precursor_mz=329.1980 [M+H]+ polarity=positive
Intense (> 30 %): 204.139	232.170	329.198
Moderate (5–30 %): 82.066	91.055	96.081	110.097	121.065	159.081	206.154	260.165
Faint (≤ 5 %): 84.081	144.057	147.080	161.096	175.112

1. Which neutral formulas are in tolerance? C13H27F3N4S (-0.4 ppm), C18H24N4O2 (+2.4 ppm), C10H28N6O4S (+4.4 ppm), C12H26F2N4O4 (-4.5 ppm); 30 CHNOPSFCl formulas within 10 ppm
2. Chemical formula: C18H24N4O2
3. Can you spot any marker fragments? 91.055 = benzyl/tropylium
4. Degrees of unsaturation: 9
5. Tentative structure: COc1ccccc1CC1CCN(C(=O)C(C)n2cncn2)CC1
6. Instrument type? Bruker timsTOF Pro 2
7. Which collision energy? stepped 20/40/60 eV
8. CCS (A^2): 188.0
